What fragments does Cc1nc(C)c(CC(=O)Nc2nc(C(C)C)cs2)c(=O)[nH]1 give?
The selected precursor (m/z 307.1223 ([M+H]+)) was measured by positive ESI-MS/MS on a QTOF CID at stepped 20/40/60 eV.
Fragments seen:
    80.0493/2
    96.0446/8
    101.0168/3 [C3H5N2S+]
    121.0652/4
    127.0329/10 [C5H7N2S+]
    128.0404/14 [C5H8N2S+]
    137.0715/83 [C7H9N2O+]
    143.0643/100 [C6H11N2S+]
    145.0607/6
    165.0664/22 [C8H9N2O2+]
    307.1229/12 [C14H19N4O2S+]
CCS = 172.3
